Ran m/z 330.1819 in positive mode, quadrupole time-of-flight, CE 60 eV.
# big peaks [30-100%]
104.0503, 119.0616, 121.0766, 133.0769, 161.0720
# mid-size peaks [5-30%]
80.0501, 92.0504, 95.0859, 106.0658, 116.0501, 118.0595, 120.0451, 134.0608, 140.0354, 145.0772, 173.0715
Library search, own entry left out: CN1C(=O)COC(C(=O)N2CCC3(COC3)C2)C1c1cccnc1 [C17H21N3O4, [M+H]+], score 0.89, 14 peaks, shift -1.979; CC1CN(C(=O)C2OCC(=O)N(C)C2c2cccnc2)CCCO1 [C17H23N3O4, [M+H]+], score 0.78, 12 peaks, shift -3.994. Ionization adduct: [M+H]+. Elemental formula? C18H23N3O3. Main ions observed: 161.0720 C9H9N2O+; 145.0772 C9H9N2+; 133.0769 C8H9N2+; 121.0766 C7H9N2+; 119.0616 C7H7N2+; 116.0501 C8H6N+; 104.0503 C7H6N+; 80.0501 C5H6N+. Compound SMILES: CN1C(=O)COC(C(=O)N2CC3(CCCC3)C2)C1c1cccnc1.
